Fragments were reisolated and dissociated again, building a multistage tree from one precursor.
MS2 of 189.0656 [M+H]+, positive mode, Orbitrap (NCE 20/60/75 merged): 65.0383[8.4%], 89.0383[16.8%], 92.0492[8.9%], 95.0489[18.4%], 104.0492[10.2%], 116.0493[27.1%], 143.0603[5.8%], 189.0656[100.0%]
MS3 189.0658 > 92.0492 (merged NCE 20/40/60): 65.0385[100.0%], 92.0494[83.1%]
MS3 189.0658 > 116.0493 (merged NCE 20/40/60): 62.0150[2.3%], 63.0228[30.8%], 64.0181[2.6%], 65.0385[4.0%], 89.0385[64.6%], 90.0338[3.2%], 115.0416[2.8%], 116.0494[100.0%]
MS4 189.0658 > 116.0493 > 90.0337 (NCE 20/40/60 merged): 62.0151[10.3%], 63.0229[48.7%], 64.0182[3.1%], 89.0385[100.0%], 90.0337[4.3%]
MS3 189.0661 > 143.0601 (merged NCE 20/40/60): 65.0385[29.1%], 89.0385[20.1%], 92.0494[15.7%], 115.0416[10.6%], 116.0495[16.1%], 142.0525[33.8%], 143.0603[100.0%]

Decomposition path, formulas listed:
C10H9N2O2+ -(CH2O2)-> C9H7N2+
- Write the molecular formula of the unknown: C10H8N2O2
- Assigned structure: c1nc(C(=O)O)cn1-c1ccccc1
